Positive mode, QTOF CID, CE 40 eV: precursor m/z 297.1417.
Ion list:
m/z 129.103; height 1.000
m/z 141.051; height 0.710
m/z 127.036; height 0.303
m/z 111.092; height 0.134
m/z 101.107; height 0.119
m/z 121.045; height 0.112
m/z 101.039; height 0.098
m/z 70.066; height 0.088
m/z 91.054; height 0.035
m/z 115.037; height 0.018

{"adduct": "[M+H]+", "neutral_mass": "296.1336", "precursor_ion": "C15H19F2N2O2+", "fragments": "141.051 C8H7F2+, 129.103 C6H13N2O+, 127.036 C7H5F2+, 111.092 C6H11N2+, 101.107 C5H13N2+", "diagnostic_ions": "91.054 = benzyl/tropylium, 70.066 = pyrrolinium (proline/pyrrolidine immonium)", "formula": "C15H18F2N2O2", "rdbe": "7", "groups": "amide, lactam, benzene ring, aryl fluoride", "smiles": "CN1CCC(N(C)C(=O)CCc2ccc(F)c(F)c2)C1=O"}
